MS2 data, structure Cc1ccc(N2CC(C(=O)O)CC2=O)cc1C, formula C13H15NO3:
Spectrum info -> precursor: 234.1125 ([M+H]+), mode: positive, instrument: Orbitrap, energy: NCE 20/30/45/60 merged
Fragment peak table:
134.096 / 100 (C9H12N+)
234.112 / 84 (C13H16NO3+)
105.070 / 15 (C8H9+)
188.107 / 9 (C12H14NO+)
106.077 / 6 (C8H10+)
79.054 / 6
107.085 / 6 (C8H11+)
91.054 / 5 (C7H7+)
120.080 / 4 (C8H10N+)
119.073 / 4 (C8H9N+)
103.054 / 3 (C8H7+)
216.102 / 3 (C13H14NO2+)
